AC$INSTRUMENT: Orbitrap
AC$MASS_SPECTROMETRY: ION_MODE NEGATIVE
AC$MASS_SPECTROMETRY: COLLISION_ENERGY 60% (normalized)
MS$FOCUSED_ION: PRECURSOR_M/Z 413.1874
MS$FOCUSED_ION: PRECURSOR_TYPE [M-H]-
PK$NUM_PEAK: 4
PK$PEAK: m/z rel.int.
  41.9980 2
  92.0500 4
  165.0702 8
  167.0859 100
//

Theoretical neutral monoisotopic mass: 414.1943. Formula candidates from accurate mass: C26H26N2O3 (+0.8 ppm), C16H24F2N8O3 (+1.8 ppm), C11H24F6N8O2 (+4.9 ppm); 59 CHNOPSFCl formulas within 5 ppm. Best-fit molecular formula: C26H26N2O3. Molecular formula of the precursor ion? C26H25N2O3-. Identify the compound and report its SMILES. O=C(NCC1CCCO1)c1cccc(NC(=O)C(c2ccccc2)c2ccccc2)c1.
